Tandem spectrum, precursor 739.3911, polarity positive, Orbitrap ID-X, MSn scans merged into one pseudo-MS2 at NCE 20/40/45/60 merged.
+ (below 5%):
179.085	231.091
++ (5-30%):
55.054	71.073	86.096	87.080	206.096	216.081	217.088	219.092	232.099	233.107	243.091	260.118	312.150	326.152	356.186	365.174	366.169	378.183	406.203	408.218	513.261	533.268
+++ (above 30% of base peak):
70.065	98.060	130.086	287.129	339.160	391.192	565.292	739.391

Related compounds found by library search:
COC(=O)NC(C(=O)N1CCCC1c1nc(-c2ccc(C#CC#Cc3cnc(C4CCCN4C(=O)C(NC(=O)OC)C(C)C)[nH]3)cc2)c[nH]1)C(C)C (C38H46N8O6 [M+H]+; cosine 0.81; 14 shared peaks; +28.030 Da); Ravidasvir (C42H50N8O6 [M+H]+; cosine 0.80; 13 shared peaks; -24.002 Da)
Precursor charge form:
[M+H]+
Composition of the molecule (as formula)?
C40H50N8O6
MS2 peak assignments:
339.160 C22H19N4+, 287.129 C18H15N4+, 130.086 C6H12NO2+, 98.060 C5H8NO+, 70.065 C4H8N+
Which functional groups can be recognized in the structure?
amide; methoxy; carbamate; benzene ring; pyrrolidine; imidazole
Propose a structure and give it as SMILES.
c1cc(-c2cnc(C3CCCN3C(=O)C(NC(=O)OC)C(C)C)[nH]2)ccc1-c1ccc(-c2cnc(C3CCCN3C(=O)C(NC(=O)OC)C(C)C)[nH]2)cc1
Substance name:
Daclatasvir
